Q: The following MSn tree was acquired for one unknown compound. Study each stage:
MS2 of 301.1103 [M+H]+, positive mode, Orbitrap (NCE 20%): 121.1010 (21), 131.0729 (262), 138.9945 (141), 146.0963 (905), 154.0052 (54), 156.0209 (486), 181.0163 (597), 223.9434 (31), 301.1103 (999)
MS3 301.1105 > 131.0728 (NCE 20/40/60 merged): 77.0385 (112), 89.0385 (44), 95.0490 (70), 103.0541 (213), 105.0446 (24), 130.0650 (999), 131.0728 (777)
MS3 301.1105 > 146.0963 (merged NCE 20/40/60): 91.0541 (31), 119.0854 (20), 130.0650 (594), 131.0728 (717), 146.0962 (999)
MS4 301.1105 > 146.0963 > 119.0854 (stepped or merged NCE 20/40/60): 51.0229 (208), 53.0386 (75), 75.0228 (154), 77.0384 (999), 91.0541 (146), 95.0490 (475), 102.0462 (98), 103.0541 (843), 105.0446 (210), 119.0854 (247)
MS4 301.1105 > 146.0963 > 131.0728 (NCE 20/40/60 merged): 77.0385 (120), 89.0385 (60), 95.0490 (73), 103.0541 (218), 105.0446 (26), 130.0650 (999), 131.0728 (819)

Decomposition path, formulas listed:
C17H18ClN2O+ -(C8H9ClNO)-> C9H9N+
C17H18ClN2O+ -(C7H6ClNO)-> C10H12N+ -(CHN)-> C9H11+
C17H18ClN2O+ -(C7H6ClNO)-> C10H12N+ -(CH3)-> C9H9N+
Q: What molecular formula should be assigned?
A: C17H17ClN2O
Q: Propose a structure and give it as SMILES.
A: Cc1cc(C)c(C=NNC(=O)c2cccc(Cl)c2)c(C)c1
